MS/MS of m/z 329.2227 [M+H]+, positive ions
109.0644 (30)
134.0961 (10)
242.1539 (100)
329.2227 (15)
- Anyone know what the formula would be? C20H28N2O2
- Fragment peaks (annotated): 242.1539 C16H20NO+, 134.0961 C9H12N+, 109.0644 C7H9O+
- Substructures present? amide; tertiary amine; benzene ring; morpholine
- Resolved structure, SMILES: Cc1cccc(C(CNC(=O)C2C3CCCC32)N2CCOCC2)c1
- Instrument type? Orbitrap ID-X
- CE: NCE 20
